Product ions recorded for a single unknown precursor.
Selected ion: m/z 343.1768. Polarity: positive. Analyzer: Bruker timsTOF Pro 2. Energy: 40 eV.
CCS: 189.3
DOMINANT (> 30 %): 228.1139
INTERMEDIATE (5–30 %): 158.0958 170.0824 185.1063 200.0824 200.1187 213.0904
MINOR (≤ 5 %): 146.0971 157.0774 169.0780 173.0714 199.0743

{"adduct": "[M+H]+", "formula": "C18H22N4O3", "name": "(1r,3r)-3-({[5-ethyl-1-(2-methylphenyl)-1H-pyrazol-4-yl]carbamoyl}amino)cyclobutane-1-carboxylic acid", "smiles": "CCc1c(NC(=O)NC2CC(C(=O)O)C2)cnn1-c1ccccc1C"}
